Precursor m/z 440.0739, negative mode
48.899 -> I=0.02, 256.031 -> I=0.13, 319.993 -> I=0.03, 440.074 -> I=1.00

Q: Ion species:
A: [M-H]-
Q: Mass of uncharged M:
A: 441.0817
Q: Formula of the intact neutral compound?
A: C21H19N3O4S2
Q: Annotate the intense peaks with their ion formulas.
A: 256.031 C13H8N2O2S-
Q: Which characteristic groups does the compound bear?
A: aniline nitrogen; sulfonamide; benzene ring
Q: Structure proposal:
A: Cc1ccc(C)c(NS(=O)(=O)c2ccc(NC3=NS(=O)(=O)c4ccccc43)cc2)c1
Q: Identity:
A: N-(2,5-dimethylphenyl)-4-[(1,1-dioxido-1,2-benzisothiazol-3-yl)amino]benzenesulfonamide
Q: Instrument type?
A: Orbitrap ID-X
Q: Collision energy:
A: NCE 20%
